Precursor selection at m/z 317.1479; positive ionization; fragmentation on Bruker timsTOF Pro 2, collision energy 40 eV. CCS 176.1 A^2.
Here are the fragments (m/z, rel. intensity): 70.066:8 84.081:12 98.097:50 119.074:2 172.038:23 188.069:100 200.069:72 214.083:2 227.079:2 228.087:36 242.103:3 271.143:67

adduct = [M+H]+
formula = C15H19F3N2O2
smiles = CCC(C(=O)O)N1CCN(c2cccc(C(F)(F)F)c2)CC1
